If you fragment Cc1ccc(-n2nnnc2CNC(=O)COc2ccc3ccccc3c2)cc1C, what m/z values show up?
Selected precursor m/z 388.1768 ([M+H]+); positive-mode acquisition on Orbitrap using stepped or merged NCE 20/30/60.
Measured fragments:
major [30-100%]: 147.091; 157.064; 159.091
moderate [5-30%]: 129.070; 174.102; 185.059; 186.078; 388.176
